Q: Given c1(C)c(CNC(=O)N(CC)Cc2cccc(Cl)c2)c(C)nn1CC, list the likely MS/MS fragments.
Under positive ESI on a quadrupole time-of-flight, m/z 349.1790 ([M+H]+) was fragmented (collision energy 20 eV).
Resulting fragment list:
s, > 30 %: 349.179 [C18H26ClN4O+],125.108 [C7H13N2+],137.108 [C8H13N2+],180.114 [C9H14N3O+]
w, ≤ 5 %: 125.016 [C7H6Cl+],170.074 [C9H13ClN+],196.053 [C10H11ClNO+]
